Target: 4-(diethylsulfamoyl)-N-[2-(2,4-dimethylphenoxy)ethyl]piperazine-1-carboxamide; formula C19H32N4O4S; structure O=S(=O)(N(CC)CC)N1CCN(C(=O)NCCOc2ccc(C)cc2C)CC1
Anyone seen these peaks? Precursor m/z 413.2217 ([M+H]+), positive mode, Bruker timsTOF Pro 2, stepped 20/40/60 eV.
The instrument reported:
{"masses": [74.0968, 83.0610, 85.0764, 87.0557, 100.0765, 136.0435, 149.0388, 151.0350, 222.1276, 224.1241, 291.1488, 413.2225], "heights": [31, 8, 19, 10, 12, 10, 57, 3, 100, 6, 26, 23], "ann": ["C4H12N+", "C4H7N2+", "C4H9N2+", "C3H7N2O+", "C5H10NO+", "C4H10NO2S+", "", "", "", "", "C11H23N4O3S+", "C19H33N4O4S+"]}
Collision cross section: 197.8
